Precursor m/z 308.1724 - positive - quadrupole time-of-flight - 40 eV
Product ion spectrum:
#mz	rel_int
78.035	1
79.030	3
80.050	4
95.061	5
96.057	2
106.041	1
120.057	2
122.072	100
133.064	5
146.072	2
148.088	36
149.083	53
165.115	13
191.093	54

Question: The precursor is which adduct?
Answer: [M+H]+
Question: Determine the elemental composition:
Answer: C14H21N5O3
Question: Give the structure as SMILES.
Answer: CCC(CNC(=O)N1CCN(c2ncccn2)CC1)C(=O)O
